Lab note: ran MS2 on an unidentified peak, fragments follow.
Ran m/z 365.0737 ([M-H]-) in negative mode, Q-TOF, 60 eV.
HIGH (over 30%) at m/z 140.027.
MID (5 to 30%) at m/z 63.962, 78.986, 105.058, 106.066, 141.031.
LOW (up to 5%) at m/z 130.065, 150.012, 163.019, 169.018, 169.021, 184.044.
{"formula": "C17H19ClN2O3S", "name": "N-(4-chloro-2-methylphenyl)-2-[N-(4-methylphenyl)methanesulfonamido]acetamide", "smiles": "Cc1ccc(N(CC(=O)Nc2ccc(Cl)cc2C)S(C)(=O)=O)cc1"}
